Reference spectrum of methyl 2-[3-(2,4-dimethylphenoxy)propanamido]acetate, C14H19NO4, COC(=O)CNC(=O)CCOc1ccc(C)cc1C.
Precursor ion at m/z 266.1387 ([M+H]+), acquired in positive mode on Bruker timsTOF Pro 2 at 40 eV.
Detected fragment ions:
S (30-100%) at m/z 105.0701 [C8H9+] 135.0808 [C9H11O+].
M (5-30%) at m/z 79.0543 [C6H7+] 103.0545 [C8H7+] 107.0854 [C8H11+] 77.0389 [C6H5+].
W (0-5%) at m/z 90.0543 [C3H8NO2+] 177.0920 [C11H13O2+] 123.0803 [C8H11O+].
CCS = 165.8
